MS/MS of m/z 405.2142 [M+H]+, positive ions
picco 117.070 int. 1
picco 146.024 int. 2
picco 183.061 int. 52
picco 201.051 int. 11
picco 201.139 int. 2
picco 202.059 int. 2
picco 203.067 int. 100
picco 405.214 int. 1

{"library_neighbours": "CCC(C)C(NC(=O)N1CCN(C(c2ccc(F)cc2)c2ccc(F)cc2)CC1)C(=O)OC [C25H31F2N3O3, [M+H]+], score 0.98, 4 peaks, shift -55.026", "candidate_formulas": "C26H26F2N2 (+1.3 ppm), C12H30ClFN8O4 (+1.6 ppm), C16H34ClFN2O6 (-5.0 ppm); 44 CHNOPSFCl formulas within 5 ppm", "formula": "C26H26F2N2", "rdbe": "14", "name": "flunarizine", "smiles": "Fc1ccc(C(c2ccc(F)cc2)N2CCN(CC=Cc3ccccc3)CC2)cc1", "instrument": "Orbitrap ID-X", "collision_energy": "stepped or merged NCE 15/20/60"}
